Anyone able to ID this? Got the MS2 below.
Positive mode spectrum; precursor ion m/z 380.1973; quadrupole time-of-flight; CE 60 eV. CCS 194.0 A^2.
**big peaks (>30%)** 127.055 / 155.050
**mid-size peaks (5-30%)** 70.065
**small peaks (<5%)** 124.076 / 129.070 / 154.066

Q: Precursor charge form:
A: [M+H]+
Q: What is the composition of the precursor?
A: C22H26N3O3+
Q: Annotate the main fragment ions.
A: 155.050 C11H7O+, 127.055 C10H7+, 70.065 C4H8N+
Q: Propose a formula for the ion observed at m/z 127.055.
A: C10H7+
Q: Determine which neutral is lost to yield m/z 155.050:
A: C11H19N3O2
Q: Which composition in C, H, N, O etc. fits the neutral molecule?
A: C22H25N3O3
Q: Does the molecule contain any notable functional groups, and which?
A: amide; benzene ring; pyrrolidine
Q: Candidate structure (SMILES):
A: C(CNC(=O)c1ccc2ccccc2c1)C(=O)N1CCCC1C(=O)NC1CC1
